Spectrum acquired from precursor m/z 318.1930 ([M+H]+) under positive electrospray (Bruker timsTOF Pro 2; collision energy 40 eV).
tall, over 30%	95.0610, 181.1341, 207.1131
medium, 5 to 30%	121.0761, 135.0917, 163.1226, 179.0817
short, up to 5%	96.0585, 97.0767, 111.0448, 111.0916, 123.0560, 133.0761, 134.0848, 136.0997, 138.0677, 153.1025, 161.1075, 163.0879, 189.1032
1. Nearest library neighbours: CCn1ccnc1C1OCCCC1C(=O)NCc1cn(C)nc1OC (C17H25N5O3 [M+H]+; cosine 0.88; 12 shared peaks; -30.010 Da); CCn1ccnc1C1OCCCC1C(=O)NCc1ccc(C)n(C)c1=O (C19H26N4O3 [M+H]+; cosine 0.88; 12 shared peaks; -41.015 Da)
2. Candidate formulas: C16H23N5O2 (+1.7 ppm), C15H28ClN3O2 (-4.0 ppm), C14H22F3N5 (+9.4 ppm), C11H21F2N9 (-9.7 ppm); 15 CHNOPSFCl formulas within 10 ppm
3. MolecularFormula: C16H23N5O2
4. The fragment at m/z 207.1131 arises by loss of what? C5H9N3
5. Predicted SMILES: CCn1ccnc1C1OCCCC1C(=O)NCc1cncn1C
